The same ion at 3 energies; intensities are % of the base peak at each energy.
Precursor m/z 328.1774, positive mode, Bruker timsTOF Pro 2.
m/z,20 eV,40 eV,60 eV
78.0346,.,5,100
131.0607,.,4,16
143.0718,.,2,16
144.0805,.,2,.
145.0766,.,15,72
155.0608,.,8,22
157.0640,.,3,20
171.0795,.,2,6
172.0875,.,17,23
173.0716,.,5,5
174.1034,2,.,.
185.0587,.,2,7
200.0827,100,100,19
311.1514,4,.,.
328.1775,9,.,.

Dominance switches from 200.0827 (C11H10N3O+) to 78.0346 (C5H4N+) across the collision energy range.
Question: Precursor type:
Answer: [M+H]+
Question: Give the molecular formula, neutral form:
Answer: C17H21N5O2
Question: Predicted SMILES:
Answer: CCc1c(C(=O)N2CCCC(C(N)=O)C2)cnn1-c1ccccn1
Question: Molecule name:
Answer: 1-[5-ethyl-1-(pyridin-2-yl)-1H-pyrazole-4-carbonyl]piperidine-3-carboxamide
